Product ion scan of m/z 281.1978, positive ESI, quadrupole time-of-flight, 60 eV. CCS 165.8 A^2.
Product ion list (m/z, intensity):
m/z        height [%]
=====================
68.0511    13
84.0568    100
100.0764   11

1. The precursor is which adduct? [M+H]+
2. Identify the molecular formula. C14H24N4O2
3. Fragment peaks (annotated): 100.0764 C5H10NO+, 84.0568 C3H6N3+, 68.0511 C4H6N+
4. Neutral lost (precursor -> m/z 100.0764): C9H15N3O
5. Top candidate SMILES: CCC(CC)C(=O)N1CC(OC)CC1c1nncn1C
6. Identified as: 2-ethyl-1-[(2S,4R)-4-methoxy-2-(4-methyl-4H-1,2,4-triazol-3-yl)pyrrolidin-1-yl]butan-1-one
